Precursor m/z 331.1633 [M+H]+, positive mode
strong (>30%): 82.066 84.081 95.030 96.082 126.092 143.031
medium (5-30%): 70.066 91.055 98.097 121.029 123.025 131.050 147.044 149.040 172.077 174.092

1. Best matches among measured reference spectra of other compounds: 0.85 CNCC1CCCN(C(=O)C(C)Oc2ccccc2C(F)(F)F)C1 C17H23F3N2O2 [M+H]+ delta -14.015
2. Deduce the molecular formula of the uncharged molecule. C16H21F3N2O2
3. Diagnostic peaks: 70.066 = pyrrolinium (proline/pyrrolidine immonium)
4. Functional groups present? amide; secondary amine; benzene ring; pyrrolidine; trifluoromethyl
5. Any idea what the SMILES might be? CNCC1CCN(C(=O)C(C)Oc2ccccc2C(F)(F)F)C1
6. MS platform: Bruker timsTOF Pro 2
7. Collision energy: 60 eV
8. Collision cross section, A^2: 165.8
